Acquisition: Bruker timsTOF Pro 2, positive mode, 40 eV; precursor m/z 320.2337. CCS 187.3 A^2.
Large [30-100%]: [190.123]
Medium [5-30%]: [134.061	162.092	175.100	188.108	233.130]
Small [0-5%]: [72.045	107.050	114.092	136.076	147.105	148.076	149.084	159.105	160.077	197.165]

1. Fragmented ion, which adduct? [M+H]+
2. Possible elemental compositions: C11H29N9S (-0.8 ppm), C18H29N3O2 (+1.4 ppm), C17H34ClNO2 (-4.3 ppm), C15H33N3O2S (-9.2 ppm); 11 CHNOPSFCl formulas within 10 ppm
3. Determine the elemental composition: C18H29N3O2
4. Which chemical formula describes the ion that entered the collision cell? C18H30N3O2+
5. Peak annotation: 233.130 C13H17N2O2+, 190.123 C12H16NO+, 188.108 C12H14NO+, 175.100 C11H13NO+, 162.092 C10H12NO+
6. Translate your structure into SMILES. CCCN(CC)C(=O)NC1CCCN(c2cccc(OC)c2)C1
